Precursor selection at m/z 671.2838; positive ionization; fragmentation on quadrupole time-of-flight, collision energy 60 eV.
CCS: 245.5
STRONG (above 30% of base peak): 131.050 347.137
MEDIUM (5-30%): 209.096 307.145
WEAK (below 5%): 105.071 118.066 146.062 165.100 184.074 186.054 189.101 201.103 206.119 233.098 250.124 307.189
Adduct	[2M+Na]+
Formula	C19H20N2O3
Fragments	347.137 C19H20N2NaO3+, 186.054 C11H8NO2+, 131.050 C9H7O+, 118.066 C8H8N+
Smiles	CN(Cc1cc2ccccc2o1)C(=O)NCc1ccccc1CO
Name	3-[(1-benzofuran-2-yl)methyl]-1-{[2-(hydroxymethyl)phenyl]methyl}-3-methylurea
